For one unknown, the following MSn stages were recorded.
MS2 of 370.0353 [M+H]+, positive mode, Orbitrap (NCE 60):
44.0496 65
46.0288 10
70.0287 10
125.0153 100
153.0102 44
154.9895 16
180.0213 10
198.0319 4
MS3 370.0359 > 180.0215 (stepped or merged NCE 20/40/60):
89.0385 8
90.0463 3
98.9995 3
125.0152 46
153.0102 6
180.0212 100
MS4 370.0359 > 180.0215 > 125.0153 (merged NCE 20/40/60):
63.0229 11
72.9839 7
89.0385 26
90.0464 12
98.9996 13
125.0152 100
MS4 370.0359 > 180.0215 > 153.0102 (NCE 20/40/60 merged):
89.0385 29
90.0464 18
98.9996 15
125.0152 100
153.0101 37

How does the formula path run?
C15H14Cl2N3O4+ -(C6H7ClN2O3)-> C9H7ClNO+ -(C2HNO)-> C7H6Cl+
C15H14Cl2N3O4+ -(C6H7ClN2O3)-> C9H7ClNO+ -(CHN)-> C8H6ClO+
1. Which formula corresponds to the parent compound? C15H13Cl2N3O4
2. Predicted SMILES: NCCOc1ccc(Cl)cc1C(=O)Nc1ccc([N+](=O)[O-])cc1Cl
